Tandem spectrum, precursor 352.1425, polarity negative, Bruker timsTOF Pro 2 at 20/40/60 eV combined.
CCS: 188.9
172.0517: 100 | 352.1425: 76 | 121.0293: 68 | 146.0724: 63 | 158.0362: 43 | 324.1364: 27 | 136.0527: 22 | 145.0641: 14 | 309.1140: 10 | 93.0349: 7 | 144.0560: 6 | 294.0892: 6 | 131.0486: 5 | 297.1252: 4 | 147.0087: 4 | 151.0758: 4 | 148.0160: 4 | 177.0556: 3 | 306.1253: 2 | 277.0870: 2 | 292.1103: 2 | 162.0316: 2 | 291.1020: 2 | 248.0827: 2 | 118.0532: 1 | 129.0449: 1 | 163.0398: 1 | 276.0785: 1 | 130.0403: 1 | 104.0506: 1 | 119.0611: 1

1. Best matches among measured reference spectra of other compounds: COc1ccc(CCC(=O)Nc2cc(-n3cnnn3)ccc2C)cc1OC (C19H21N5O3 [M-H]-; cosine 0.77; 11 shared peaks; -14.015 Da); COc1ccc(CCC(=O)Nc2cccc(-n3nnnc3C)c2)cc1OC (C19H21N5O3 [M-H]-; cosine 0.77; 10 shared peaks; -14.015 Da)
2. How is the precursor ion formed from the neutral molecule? [M-H]-
3. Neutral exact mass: 353.1488
4. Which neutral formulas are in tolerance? C16H24N3O4P (-1.9 ppm), C18H19N5O3 (+2.8 ppm), C13H25FN3O5P (-5.1 ppm), C13H19F4N5O2 (+6.5 ppm), C17H23NO7 (+6.6 ppm); 50 CHNOPSFCl formulas within 10 ppm
5. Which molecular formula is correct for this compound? C18H19N5O3
6. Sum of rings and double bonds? 12
7. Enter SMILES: COc1ccc(OC)c(CC(=O)Nc2ccc(C)c(-n3cnnn3)c2)c1
